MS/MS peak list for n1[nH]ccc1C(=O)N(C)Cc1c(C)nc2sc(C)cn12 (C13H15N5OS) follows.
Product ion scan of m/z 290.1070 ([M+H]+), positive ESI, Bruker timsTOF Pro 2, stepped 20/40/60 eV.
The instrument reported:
165.049=999 = C8H9N2S+
290.108=490 = C13H16N5OS+
95.024=295 = C4H3N2O+
153.049=213 = C7H9N2S+
196.091=98 = C9H14N3S+
167.047=64
139.033=55 = C6H7N2S+
138.067=54 = C6H8N3O+
108.056=43 = C5H6N3+
151.033=30 = C7H7N2S+
